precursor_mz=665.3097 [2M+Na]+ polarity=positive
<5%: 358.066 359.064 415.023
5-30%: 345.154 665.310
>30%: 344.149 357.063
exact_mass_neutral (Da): 321.1590
Formula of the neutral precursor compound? C18H19N5O
Assign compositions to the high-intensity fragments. 344.149 C18H19N5NaO+
Instrument: Bruker timsTOF Pro 2
Collision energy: 20 eV
Collision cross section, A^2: 261.3
